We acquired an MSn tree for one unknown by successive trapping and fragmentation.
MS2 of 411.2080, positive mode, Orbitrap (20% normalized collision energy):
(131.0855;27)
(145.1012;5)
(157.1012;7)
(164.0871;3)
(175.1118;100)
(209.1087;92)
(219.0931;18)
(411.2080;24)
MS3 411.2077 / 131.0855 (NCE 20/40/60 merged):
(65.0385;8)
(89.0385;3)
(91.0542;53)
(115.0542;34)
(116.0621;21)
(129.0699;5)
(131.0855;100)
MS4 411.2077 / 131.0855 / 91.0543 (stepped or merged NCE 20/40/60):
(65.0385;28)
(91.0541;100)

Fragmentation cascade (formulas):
C24H28FN2O3+, minus C14H17FN2O3 gives C10H11+, minus C3H4 gives C7H7+
{"adduct": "[M+H]+", "formula": "C24H27FN2O3", "smiles": "Cc1ccccc1C1(C(=O)NC2CCCN(c3ccccc3F)C2=O)CCOCC1"}
